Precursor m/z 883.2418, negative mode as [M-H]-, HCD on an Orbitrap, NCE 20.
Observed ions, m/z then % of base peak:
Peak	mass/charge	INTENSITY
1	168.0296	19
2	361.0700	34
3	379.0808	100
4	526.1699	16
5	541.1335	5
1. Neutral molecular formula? C41H44N2O20
2. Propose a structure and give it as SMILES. COc1cccc2c1C(=O)c1c(O)c3c(c(O)c1C2=O)CC(O)(C(C)=O)CC3OC1CC(NC(=O)OCc2ccc(OC3OC(CO)C(O)C(O)C3O)c([N+](=O)[O-])c2)C(O)C(C)O1
3. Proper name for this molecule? Daun02
